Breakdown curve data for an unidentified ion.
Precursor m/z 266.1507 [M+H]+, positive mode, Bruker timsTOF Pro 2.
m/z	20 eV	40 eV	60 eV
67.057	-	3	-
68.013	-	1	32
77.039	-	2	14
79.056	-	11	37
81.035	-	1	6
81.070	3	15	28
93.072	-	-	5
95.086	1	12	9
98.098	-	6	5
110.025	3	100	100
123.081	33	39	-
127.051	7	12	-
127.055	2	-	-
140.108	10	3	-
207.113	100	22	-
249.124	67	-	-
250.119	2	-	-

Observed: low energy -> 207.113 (C11H15N2O2+) base peak; high energy -> 110.025 (C5H4NO2+) base peak.
Q: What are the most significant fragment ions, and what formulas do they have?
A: 249.124 C13H17N2O3+; 207.113 C11H15N2O2+; 140.108 C8H14NO+; 127.051 C5H7N2O2+; 123.081 C8H11O+; 110.025 C5H4NO2+; 95.086 C7H11+; 81.070 C6H9+
Q: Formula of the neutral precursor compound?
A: C13H19N3O3
Q: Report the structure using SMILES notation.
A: C1CCCCC1(CC(N)=O)NC(=O)c1ncoc1C
